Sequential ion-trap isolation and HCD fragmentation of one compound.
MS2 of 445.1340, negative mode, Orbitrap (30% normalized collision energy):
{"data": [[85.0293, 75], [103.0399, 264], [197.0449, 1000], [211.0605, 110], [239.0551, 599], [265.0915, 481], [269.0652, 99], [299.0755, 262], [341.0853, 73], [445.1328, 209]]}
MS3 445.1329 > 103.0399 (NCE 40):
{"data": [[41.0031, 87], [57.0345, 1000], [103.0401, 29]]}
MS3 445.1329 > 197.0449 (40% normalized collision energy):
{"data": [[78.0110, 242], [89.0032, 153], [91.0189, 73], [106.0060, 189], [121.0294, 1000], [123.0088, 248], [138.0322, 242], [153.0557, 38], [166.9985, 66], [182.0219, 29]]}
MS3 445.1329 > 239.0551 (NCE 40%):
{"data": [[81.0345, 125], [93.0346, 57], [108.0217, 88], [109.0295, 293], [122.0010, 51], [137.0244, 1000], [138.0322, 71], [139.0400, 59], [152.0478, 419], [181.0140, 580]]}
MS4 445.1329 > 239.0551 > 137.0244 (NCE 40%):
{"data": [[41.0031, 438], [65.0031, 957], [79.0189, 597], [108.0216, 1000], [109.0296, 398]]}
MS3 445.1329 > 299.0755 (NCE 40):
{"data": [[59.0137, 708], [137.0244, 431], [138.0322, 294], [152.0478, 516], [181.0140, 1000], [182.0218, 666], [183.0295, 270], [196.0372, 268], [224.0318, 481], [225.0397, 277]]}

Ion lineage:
C19H25O12- -(C15H18O9)-> C4H7O3-
C19H25O12- -(C10H16O7)-> C9H9O5-
C19H25O12- -(C8H14O6)-> C11H11O6- -(C4H6O3)-> C7H5O3-
C19H25O12- -(C6H10O4)-> C13H15O8-
Question: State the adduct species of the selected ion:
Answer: [M-H]-
Question: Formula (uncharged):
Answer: C19H26O12
Question: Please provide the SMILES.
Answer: COc1cc(C(=O)OCC2OC(OC(C)(C)C(=O)O)C(O)C(O)C2O)cc(OC)c1O
